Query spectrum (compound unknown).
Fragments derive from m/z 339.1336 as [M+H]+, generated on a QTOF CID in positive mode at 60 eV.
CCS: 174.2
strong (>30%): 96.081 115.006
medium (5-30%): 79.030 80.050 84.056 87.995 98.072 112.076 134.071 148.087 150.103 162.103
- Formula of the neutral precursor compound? C14H19ClN6O2
- Connectivity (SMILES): Cn1cnnc1CC1(O)CCCN(C(=O)Cn2cc(Cl)cn2)C1
